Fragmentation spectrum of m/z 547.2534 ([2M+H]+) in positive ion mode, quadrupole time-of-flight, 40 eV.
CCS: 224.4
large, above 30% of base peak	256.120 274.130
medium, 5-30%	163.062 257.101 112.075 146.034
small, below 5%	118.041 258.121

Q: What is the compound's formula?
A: C13H15N5O2
Q: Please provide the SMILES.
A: CC1NC(=O)CCC1NC(=O)c1ccc2nc[nH]c2n1
